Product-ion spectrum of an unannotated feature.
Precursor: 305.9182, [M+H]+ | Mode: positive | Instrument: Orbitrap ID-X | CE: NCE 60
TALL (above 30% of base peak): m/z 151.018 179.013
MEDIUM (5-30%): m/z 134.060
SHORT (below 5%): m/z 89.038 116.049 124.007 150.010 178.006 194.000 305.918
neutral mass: 304.9104
precursor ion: C9H6ClINO+
fragments: 179.013 C9H6ClNO+, 151.018 C8H6ClN+
neutral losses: I (an iodine radical) to 179.013
formula: C9H5ClINO
rdbe: 7
class: Organoheterocyclic compounds > Quinolines and derivatives > Haloquinolines
groups: phenol, benzene ring, pyridine, aryl chloride
smiles: Oc1c(I)cc(Cl)c2cccnc12
name: clioquinol
